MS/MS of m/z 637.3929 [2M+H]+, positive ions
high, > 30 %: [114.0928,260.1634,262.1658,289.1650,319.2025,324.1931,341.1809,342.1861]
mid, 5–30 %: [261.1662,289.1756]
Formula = C18H26N2O3
Smiles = CNC(=O)C1(COC)CCCN1C(=O)CCc1ccccc1C
Instrument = Bruker timsTOF Pro 2
Collision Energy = 40 eV
Ccs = 240.6
